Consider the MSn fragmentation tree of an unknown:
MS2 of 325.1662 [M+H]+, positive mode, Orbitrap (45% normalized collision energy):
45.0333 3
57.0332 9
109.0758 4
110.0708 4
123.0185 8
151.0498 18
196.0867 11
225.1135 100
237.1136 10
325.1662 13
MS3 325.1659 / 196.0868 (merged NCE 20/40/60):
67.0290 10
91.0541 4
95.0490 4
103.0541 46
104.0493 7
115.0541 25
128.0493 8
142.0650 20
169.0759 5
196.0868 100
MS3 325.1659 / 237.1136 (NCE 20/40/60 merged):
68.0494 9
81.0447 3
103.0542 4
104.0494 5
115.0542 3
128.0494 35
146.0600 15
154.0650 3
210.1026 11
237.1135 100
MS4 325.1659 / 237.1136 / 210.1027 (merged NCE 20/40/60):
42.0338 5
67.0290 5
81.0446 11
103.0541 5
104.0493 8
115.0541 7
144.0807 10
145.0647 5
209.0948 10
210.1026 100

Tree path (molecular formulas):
C18H21N4O2+, minus C6H11NO2 gives C12H10N3+
C18H21N4O2+, minus C4H8O2 gives C14H13N4+, minus CHN gives C13H12N3+
Neutral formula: C18H20N4O2. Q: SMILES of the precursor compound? CN(CC1COCCO1)c1cc(-c2ccccc2)nc2ccnn12. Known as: N-[(1,4-dioxan-2-yl)methyl]-N-methyl-5-phenylpyrazolo[1,5-a]pyrimidin-7-amine.
